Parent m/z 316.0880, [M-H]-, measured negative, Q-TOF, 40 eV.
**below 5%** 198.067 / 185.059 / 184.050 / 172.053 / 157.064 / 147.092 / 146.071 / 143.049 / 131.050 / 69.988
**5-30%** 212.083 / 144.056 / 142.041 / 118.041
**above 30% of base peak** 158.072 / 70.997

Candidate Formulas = C14H15N5O2S (+2.0 ppm), C9H10F3N9O (-2.4 ppm), C12H20N3O3PS (-3.2 ppm), C13H20Cl2F3N (+8.8 ppm); 56 CHNOPSFCl formulas within 10 ppm
Formula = C14H15N5O2S
Fragments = 158.072 C9H8N3-, 144.056 C8H6N3-, 118.041 C6H4N3-
Smiles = Cc1nnsc1C(=O)N1CC(C)(C)C(=O)Nc2ccncc21
Name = 3,3-dimethyl-5-(4-methyl-1,2,3-thiadiazole-5-carbonyl)-1H,2H,3H,4H,5H-pyrido[3,4-b][1,4]diazepin-2-one
